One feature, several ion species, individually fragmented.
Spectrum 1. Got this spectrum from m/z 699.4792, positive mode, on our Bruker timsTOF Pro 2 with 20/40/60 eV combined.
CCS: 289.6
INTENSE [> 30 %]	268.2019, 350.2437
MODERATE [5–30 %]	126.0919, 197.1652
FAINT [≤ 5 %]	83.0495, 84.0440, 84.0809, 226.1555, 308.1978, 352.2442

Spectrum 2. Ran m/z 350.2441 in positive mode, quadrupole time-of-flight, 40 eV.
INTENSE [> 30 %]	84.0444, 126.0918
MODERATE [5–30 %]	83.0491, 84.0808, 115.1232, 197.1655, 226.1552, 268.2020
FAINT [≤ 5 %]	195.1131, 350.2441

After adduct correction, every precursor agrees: 349.2360 from 699.4792 as [2M+H]+, 349.2368 from 350.2441 as [M+H]+.
Which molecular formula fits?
C19H31N3O3
Major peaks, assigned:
from the [M+H]+ precursor, 268.2020 C14H26N3O2+, 126.0918 C7H12NO+, 84.0808 C5H10N+, 84.0444 C4H6NO+, 83.0491 C5H7O+
Putative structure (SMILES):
CC1CC1C(=O)N(C)C1CCCN(C(=O)C2CCC(=O)N2C(C)C)C1
